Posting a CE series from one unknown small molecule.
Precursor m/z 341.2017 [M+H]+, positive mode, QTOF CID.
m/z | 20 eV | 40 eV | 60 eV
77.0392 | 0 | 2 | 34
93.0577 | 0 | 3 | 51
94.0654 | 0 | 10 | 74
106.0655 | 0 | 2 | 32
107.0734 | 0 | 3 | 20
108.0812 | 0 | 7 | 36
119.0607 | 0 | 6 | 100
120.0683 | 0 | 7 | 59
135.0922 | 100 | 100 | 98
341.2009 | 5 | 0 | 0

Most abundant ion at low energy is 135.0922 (C8H11N2+); at high energy it is 119.0607 (C7H7N2+).
1. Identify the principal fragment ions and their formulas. 135.0922 C8H11N2+, 120.0683 C7H8N2+, 119.0607 C7H7N2+, 108.0812 C7H10N+, 107.0734 C7H9N+, 106.0655 C7H8N+, 94.0654 C6H8N+, 93.0577 C6H7N+
2. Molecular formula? C16H28N4O2S
3. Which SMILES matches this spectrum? CN(CC1CCCN(Cc2cnn(C)c2C2CC2)C1)S(C)(=O)=O
